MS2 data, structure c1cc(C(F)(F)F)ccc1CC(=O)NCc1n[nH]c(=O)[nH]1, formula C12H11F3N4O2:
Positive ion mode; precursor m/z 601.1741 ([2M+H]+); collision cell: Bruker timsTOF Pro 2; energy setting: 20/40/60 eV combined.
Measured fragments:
peak_mz: 301.091; 115.062; 98.035
RA: 1.00; 0.49; 0.17
CCS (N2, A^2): 217.8
